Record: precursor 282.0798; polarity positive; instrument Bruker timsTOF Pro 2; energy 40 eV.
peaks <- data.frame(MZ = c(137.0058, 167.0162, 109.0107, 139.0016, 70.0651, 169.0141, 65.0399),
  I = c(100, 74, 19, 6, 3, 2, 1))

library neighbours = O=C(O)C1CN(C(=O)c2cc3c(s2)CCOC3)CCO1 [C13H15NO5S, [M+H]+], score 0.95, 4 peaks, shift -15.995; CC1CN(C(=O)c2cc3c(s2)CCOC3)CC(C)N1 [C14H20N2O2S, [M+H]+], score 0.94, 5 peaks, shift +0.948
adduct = [M+H]+
candidate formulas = C13H15NO4S (+1.2 ppm), C11H17F2NOS2 (+2.0 ppm), C5H15Cl2F2N7 (-3.1 ppm), C8H16ClN5O2S (+4.3 ppm), C9H14F2N3O3P (-5.6 ppm); 31 CHNOPSFCl formulas within 10 ppm
formula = C13H15NO4S
fragments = 167.0162 C8H7O2S+, 137.0058 C7H5OS+, 109.0107 C6H5S+, 70.0651 C4H8N+
smiles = O=C(O)C1CCCN1C(=O)c1cc2c(s1)CCOC2
name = (2R)-1-{4H,6H,7H-thieno[3,2-c]pyran-2-carbonyl}pyrrolidine-2-carboxylic acid
